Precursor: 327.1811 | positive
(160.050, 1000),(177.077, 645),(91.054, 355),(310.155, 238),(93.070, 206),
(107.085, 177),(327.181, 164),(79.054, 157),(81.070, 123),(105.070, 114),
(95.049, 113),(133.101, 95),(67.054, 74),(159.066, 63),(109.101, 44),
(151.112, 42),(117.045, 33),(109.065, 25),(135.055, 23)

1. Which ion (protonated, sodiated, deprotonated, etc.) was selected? [M+H]+
2. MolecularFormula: C18H22N4O2
3. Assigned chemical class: Organoheterocyclic compounds > Pyrrolopyridines
4. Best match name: Peficitinib
5. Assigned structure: NC(=O)c1cnc2[nH]ccc2c1NC1C2CC3CC1CC(O)(C3)C2
6. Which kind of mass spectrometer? Orbitrap ID-X
7. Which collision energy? 60% (normalized)
